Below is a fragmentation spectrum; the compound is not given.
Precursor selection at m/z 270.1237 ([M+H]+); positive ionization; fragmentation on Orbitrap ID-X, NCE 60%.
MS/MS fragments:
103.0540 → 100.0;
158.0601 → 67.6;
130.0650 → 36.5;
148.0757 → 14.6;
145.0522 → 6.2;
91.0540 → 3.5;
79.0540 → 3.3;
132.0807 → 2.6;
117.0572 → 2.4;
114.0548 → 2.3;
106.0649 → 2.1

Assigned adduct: [M+H]+. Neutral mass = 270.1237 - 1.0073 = 269.1164 Da.
The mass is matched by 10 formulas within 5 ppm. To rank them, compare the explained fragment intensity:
C15H15N3O2 0.0 ppm, 100%
C7H17ClFN7O -1.1 ppm, 93%
C10H16ClN7 +3.2 ppm, 93%
C12H16FN3O3 -4.3 ppm, 72%
C8H15N9S -2.6 ppm, 46%
Most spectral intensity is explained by C15H15N3O2; it sits at 0.0 ppm with RDBE 10.
Major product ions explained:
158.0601 C10H8NO+, loss of C5H8N2O
145.0522 C9H7NO+, loss of C6H9N2O
130.0650 C9H8N+, loss of C6H8N2O2
The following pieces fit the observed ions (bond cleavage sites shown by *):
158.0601 *C(=O)c1cc2cc(C)ccc2[nH]1
145.0522 *C(=O)c1cc2cc(*)ccc2[nH]1
130.0650 *c1cc2cc(C)ccc2[nH]1
ID: Cc1ccc2[nH]c(C(=O)NCc3cc(C)on3)cc2c1  FORMULA: C15H15N3O2
